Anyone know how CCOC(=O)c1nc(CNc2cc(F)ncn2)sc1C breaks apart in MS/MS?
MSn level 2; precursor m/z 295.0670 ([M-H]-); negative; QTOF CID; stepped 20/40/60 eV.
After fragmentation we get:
HIGH: 136.0403,170.0278 [C7H8NO2S-],295.0672 [C12H12FN4O2S-]
MID: 81.9762,108.0095,112.0397
LOW: 65.9991,123.9857 [C5H2NOS-]
